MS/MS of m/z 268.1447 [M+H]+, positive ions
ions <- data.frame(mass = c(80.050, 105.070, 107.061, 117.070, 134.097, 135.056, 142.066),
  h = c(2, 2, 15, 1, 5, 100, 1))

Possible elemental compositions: C16H17N3O (+1.0 ppm), C10H19F2N3O3 (-7.6 ppm), C9H22N3O4P (+9.8 ppm); 12 CHNOPSFCl formulas within 10 ppm. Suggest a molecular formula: C16H17N3O. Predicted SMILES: Cc1ccncc1NC(=O)N1CCc2ccccc2C1. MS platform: Bruker timsTOF Pro 2. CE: 40 eV. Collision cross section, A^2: 167.1.
